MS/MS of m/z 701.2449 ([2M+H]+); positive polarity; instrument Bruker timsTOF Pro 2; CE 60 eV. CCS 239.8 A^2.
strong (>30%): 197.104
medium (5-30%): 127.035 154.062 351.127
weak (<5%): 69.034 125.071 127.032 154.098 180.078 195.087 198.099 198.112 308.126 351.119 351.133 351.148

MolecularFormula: C16H16F2N4O3
Inferred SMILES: Nc1nnc(C23COCC2CN(C(=O)Cc2ccc(F)cc2F)C3)o1
